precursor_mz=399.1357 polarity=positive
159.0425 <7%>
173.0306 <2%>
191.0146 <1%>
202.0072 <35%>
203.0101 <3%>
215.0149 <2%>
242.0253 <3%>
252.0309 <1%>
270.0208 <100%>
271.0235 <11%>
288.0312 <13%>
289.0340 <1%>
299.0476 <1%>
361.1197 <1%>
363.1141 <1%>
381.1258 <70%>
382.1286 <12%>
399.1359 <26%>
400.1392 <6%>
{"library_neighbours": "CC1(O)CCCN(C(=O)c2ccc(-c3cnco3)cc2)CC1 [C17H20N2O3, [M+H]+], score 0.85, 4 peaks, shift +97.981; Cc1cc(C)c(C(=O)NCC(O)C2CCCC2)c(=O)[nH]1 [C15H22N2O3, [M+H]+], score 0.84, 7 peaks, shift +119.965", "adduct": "[M+H]+", "formula": "C19H21F3N2O2S", "fragments": "381.1258 C19H20F3N2OS+; 270.0208 C12H7F3NOS+; 159.0425 C8H6F3+", "smiles": "CC(C)(O)C1CCN(C(=O)c2csc(Cc3cccc(C(F)(F)F)c3)n2)C1", "instrument": "Bruker timsTOF Pro 2", "collision_energy": "stepped 20/40/60 eV", "ccs": "195.4"}
